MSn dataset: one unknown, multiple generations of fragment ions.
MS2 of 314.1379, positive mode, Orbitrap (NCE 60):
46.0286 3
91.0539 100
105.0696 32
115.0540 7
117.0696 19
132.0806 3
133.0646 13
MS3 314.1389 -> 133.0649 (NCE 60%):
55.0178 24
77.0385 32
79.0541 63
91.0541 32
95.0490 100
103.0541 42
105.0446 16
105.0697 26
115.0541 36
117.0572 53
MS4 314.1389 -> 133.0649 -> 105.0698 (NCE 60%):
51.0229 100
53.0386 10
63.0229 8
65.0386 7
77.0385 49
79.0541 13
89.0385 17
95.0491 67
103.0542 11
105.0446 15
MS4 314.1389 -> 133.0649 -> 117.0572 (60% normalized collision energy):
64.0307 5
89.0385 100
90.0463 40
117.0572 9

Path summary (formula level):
C18H20NO4+ -(C9H11NO3)-> C9H9O+ -(CO)-> C8H9+
{"adduct": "[M+H]+", "formula": "C18H19NO4", "name": "CPA inhibitor", "smiles": "O=C(O)C(Cc1ccccc1)CN(O)C(=O)Cc1ccccc1"}
